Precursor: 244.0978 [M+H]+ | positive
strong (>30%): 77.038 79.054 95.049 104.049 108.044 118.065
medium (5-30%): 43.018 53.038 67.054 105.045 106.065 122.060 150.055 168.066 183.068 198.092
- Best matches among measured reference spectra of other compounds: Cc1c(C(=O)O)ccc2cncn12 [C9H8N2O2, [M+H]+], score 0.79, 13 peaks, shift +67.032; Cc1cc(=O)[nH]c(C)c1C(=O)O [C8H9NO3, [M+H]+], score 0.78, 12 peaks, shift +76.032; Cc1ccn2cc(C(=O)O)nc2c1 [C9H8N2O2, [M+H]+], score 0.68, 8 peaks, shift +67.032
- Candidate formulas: C8H19Cl2N3O (0.0 ppm), C7H13N7OS (+1.2 ppm), C14H13NO3 (+4.0 ppm); 8 CHNOPSFCl formulas within 5 ppm
- Which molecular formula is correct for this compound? C14H13NO3
- Which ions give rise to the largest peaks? 198.092 C13H12NO+, 183.068 C12H9NO+, 168.066 C8H10NO3+, 122.060 C7H8NO+, 108.044 C6H6NO+, 104.049 C7H6N+, 79.054 C6H7+, 77.038 C6H5+
- From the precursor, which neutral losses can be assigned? CH2O2 (formic acid (or H2O + CO)) to 198.092
- Connectivity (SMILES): Cc1cc(=O)n(-c2ccccc2)c(C)c1C(=O)O
- Instrument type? Orbitrap ID-X
- Energy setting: NCE 60
